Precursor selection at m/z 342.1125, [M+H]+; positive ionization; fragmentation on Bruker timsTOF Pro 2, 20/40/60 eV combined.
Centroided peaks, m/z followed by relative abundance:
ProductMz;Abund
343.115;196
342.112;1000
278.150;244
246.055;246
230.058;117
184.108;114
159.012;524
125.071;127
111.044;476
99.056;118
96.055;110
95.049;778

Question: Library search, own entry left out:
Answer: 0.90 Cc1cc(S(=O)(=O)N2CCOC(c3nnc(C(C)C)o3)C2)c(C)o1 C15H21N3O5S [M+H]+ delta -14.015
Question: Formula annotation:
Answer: C14H19N3O5S
Question: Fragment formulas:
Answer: 246.055 C8H12N3O4S+; 159.012 C6H7O3S+; 95.049 C6H7O+
Question: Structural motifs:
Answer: sulfonamide; morpholine; furan
Question: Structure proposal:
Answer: CCc1nnc(C2CN(S(=O)(=O)c3cc(C)oc3C)CCO2)o1
Question: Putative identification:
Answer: 4-[(2,5-dimethylfuran-3-yl)sulfonyl]-2-(5-ethyl-1,3,4-oxadiazol-2-yl)morpholine
